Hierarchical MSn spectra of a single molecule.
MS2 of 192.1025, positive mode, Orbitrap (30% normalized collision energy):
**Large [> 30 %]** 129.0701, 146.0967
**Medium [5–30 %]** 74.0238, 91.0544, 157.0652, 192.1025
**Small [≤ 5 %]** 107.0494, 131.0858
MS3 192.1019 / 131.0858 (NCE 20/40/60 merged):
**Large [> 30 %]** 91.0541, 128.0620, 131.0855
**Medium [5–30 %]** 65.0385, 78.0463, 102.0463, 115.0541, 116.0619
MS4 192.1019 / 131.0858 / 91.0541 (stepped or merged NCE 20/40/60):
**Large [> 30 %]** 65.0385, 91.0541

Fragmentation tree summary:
C11H14NO2+, minus CH3NO2 gives C10H11+, minus C3H4 gives C7H7+
{"adduct": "[M+H]+", "formula": "C11H13NO2", "smiles": "O=C(O)C1CCC(c2ccccc2)N1"}
